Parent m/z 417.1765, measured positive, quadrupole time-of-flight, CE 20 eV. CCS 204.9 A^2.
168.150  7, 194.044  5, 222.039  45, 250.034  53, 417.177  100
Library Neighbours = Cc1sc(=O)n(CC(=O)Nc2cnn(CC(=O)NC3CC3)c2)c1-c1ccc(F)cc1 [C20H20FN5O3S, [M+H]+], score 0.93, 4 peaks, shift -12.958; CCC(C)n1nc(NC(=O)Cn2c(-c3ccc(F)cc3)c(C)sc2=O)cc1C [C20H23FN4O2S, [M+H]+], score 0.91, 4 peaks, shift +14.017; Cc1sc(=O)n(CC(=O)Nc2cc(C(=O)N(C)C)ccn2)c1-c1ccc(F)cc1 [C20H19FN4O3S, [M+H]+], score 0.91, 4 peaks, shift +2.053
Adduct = [M+H]+
Neutral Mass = 416.1682
Candidate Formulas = C26H22F2N2O (-1.9 ppm), C21H25FN4O2S (+2.4 ppm), C13H26F6N4O2S (+2.8 ppm), C15H30ClFN4O4S (+7.7 ppm); 148 CHNOPSFCl formulas within 10 ppm
Formula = C21H25FN4O2S
Precursor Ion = C21H26FN4O2S+
Fragments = 250.034 C12H9FNO2S+, 222.039 C11H9FNOS+, 194.044 C10H9FNS+, 168.150 C9H18N3+
Smiles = CCc1c(NC(=O)Cn2c(-c3ccc(F)cc3)c(C)sc2=O)cnn1CC(C)C
